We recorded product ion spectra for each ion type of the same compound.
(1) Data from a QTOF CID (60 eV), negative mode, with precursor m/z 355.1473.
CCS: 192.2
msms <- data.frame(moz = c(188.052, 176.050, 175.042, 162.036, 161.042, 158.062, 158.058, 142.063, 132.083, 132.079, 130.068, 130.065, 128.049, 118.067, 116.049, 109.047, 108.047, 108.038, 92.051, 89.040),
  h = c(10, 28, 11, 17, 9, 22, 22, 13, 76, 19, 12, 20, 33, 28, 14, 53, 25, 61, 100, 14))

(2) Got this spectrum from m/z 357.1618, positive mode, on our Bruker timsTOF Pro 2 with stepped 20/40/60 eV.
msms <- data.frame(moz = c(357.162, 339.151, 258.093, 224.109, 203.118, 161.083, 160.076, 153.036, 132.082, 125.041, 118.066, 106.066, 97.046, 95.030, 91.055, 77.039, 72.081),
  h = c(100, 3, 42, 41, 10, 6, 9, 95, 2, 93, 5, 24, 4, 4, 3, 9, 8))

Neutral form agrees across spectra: 356.1546 from 355.1473 as [M-H]-, 356.1545 from 357.1618 as [M+H]+.
formula	C20H21FN2O3
fragments	from the [M-H]- precursor, 130.065 C9H8N-, 128.049 C9H6N-, 109.047 C7H6F-, 108.038 C7H5F-, 92.051 C6H6N-
smiles	CCN(Cc1ccc(C(=O)O)cc1F)C1CCN(c2ccccc2)C1=O
name	4-{[ethyl(2-oxo-1-phenylpyrrolidin-3-yl)amino]methyl}-3-fluorobenzoic acid
